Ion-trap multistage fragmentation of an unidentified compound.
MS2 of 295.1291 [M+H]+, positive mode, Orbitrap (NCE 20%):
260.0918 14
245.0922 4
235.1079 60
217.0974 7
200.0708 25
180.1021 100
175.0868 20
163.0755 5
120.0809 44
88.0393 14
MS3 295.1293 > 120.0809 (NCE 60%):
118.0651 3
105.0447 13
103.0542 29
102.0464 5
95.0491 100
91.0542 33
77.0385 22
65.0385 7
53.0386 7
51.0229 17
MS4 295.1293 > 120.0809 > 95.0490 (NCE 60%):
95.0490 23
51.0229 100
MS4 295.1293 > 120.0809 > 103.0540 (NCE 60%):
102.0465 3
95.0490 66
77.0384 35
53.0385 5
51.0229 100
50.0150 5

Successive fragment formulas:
C14H19N2O5+ -(C6H9NO5)-> C8H10N+ -(H3N)-> C8H7+
formula: C14H18N2O5
smiles: COC(=O)C(Cc1ccccc1)NC(=O)C(N)CC(=O)O
name: aspartame
